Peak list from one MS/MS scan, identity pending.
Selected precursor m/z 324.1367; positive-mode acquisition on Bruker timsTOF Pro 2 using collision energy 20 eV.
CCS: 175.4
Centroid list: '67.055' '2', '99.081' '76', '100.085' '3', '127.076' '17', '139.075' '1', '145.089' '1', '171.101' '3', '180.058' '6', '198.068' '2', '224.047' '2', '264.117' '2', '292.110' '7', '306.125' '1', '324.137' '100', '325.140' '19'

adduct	[M+H]+
formula	C17H22ClNO3
smiles	COCC1(C(=O)N2CCOC(c3ccc(Cl)cc3)C2)CCC1
name	2-(4-chlorophenyl)-4-[1-(methoxymethyl)cyclobutanecarbonyl]morpholine
